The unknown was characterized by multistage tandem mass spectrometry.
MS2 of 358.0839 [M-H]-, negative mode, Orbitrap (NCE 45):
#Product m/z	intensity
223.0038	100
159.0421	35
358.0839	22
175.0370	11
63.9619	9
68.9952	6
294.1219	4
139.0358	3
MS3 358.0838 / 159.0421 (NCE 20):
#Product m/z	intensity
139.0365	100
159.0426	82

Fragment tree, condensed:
C15H15F3N3O2S-, minus C7H9N3O2S gives C8H6F3-
{"formula": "C15H16F3N3O2S", "smiles": "O=S(=O)(Nc1cnn2c1CCCC2)c1ccc(CC(F)(F)F)cc1"}
